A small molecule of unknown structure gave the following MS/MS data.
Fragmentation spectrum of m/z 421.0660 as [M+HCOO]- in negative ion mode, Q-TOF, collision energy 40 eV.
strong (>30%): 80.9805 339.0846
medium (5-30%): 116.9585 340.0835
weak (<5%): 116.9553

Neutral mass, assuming [M+HCOO]-: 421.0660 - 44.9982 = 376.0678 Da.
Elemental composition C15H21ClN2O3S2 (-1.1 ppm, RDBE 6), picked from 181 formulas within 10 ppm.
Going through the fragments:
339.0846 C15H19N2O3S2-, loss of CH3ClO2
116.9553 C4H2ClS-, loss of C12H20N2O5S
80.9805 C4HS-, loss of C12H21ClN2O5S
This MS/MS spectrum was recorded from CN(CC(=O)NCCC1=CCCCC1)S(=O)(=O)c1ccc(Cl)s1, which has the formula C15H21ClN2O3S2.
